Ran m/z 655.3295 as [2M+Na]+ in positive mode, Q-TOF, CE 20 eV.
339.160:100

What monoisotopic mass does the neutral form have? 316.1699
Give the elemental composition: C17H21FN4O
Main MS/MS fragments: 339.160 C17H21FN4NaO+
